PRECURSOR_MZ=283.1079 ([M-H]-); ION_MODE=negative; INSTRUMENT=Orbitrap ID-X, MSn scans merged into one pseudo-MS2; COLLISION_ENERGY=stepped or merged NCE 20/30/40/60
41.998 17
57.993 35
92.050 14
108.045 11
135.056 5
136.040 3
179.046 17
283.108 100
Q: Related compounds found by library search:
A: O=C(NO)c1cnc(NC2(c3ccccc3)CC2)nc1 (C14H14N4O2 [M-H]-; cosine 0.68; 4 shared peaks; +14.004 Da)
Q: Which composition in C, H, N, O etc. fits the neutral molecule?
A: C16H16N2O3
Q: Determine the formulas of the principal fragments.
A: 179.046 C8H7N2O3-, 108.045 C6H6NO-, 92.050 C6H6N-, 57.993 CNO2-, 41.998 CNO-
Q: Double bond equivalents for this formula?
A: 10
Q: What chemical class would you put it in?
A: Benzene and substituted derivatives / Benzoic acids and derivatives
Q: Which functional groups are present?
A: amide; benzene ring
Q: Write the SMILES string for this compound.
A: c1ccccc1CCNC(=O)c1cccc(C(=O)NO)c1
